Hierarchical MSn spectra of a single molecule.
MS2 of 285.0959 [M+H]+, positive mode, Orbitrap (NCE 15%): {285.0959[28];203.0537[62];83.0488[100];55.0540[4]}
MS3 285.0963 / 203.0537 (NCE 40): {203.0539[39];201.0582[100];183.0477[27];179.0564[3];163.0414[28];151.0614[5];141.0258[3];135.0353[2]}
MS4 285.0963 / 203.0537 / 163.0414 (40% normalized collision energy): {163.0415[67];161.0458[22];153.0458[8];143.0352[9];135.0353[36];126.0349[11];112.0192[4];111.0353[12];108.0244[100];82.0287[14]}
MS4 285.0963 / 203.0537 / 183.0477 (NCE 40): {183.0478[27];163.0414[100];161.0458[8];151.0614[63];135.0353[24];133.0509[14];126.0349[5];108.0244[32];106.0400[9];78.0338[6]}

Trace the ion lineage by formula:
C12H12F3N4O+, minus C5H6O gives C7H6F3N4+, minus F2H2 gives C7H4FN4+
C12H12F3N4O+, minus C5H6O gives C7H6F3N4+, minus FH gives C7H5F2N4+
FORMULA	C12H11F3N4O
SMILES	CC1CC1C(=O)Nc1n[nH]c2nc(C(F)(F)F)ccc12
